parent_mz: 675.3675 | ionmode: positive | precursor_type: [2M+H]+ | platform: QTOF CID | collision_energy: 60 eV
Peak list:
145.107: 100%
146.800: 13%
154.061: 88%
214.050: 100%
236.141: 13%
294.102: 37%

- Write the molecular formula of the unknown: C20H23N3O2
- Structure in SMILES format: C1Cc2ccccc2C2(C1)CCCN(C(=O)c1cc(OC)ncn1)C2
